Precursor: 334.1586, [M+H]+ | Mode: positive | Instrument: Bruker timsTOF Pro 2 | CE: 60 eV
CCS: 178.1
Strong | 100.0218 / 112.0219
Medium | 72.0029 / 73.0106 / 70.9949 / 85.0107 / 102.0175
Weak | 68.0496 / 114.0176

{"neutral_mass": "333.1511", "precursor_ion": "C17H24N3O2S+", "formula": "C17H23N3O2S", "groups": "urea; benzene ring; thiazole", "smiles": "Cc1csc(CN(C)C(=O)NCC(C)Oc2ccccc2C)n1", "name": "3-methyl-3-[(4-methyl-1,3-thiazol-2-yl)methyl]-1-[2-(2-methylphenoxy)propyl]urea"}
